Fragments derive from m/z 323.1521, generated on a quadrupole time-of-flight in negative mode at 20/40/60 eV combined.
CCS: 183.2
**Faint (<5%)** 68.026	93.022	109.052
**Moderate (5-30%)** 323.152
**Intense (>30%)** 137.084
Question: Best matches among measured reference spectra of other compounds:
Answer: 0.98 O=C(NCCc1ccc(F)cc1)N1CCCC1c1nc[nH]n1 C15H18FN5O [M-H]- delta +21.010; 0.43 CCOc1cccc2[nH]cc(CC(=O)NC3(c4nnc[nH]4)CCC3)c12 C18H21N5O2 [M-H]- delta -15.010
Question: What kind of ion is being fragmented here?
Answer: [M-H]-
Question: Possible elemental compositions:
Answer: C12H26Cl2N6 (-0.7 ppm), C18H20N4O2 (+2.3 ppm), C16H25N2O3P (-2.8 ppm); 34 CHNOPSFCl formulas within 10 ppm
Question: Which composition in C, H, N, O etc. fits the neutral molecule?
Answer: C18H20N4O2
Question: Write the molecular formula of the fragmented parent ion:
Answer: C18H19N4O2-
Question: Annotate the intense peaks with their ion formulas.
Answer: 137.084 C6H9N4-; 109.052 C4H5N4-; 93.022 C3HN4-; 68.026 C2H2N3-
Question: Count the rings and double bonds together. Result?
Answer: 11
Question: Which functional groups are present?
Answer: amide, benzene ring, pyrrolidine, furan
Question: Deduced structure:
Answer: Cc1ccc2c(CC(=O)N3CCCC3c3nc[nH]n3)coc2c1C
Question: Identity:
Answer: 2-(6,7-dimethyl-1-benzofuran-3-yl)-1-[(2R)-2-(1H-1,2,4-triazol-3-yl)pyrrolidin-1-yl]ethan-1-one
